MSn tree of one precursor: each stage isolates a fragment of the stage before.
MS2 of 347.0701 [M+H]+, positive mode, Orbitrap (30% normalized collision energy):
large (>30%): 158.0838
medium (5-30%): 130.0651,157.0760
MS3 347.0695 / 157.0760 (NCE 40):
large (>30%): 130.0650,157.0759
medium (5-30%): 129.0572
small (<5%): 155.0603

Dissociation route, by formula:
C16H15N2O5S+, minus C6H6O5S gives C10H9N2+
Based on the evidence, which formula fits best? C16H14N2O5S
Best-matching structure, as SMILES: Cc1oc(C(=O)O)cc1S(=O)(=O)N(C)c1cccc2cccnc12
